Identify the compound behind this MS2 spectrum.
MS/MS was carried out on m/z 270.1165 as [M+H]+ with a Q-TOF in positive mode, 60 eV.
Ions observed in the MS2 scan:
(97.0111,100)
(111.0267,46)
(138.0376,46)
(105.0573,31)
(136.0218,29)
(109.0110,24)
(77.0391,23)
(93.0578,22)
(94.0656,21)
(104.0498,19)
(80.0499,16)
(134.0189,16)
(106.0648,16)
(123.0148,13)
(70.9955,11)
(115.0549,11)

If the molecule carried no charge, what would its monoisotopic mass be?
269.1086
Molecular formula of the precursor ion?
C13H20NO3S+
Identify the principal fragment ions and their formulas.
138.0376 C7H8NS+, 136.0218 C7H6NS+, 111.0267 C6H7S+, 105.0573 C7H7N+, 97.0111 C5H5S+
Annotate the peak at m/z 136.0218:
C7H6NS+
Which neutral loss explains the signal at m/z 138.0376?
C6H12O3
So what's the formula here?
C13H19NO3S
Number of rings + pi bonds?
5
List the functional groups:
carboxylic acid; tertiary amine; morpholine; thiophene
Annotation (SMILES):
C(CC(=O)O)CN1CC(C)OC(c2ccsc2)C1
